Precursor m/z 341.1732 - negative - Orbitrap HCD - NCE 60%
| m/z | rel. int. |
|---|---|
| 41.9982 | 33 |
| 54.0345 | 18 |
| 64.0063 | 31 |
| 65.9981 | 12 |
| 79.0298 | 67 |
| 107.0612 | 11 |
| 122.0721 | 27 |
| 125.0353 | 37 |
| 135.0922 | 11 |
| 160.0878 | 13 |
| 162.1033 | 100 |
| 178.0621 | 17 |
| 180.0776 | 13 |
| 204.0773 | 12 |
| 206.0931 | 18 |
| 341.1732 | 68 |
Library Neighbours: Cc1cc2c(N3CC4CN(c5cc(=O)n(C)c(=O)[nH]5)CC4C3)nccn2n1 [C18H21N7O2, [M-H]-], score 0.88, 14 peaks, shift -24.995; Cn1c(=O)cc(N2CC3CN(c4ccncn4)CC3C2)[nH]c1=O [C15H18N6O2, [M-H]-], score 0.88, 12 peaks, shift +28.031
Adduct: [M-H]-
Neutral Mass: 342.1804
Candidate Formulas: C17H22N6O2 (+0.2 ppm), C15H31ClO6 (-1.3 ppm), C14H23FN6O3 (-3.2 ppm); 22 CHNOPSFCl formulas within 5 ppm
Formula: C17H22N6O2
Fragments: 162.1033 C9H12N3-, 125.0353 C5H5N2O2-, 79.0298 C4H3N2-
Smiles: Cc1ncnc(N2CC3CN(c4cc(=O)n(C)c(=O)[nH]4)CC3C2)c1C
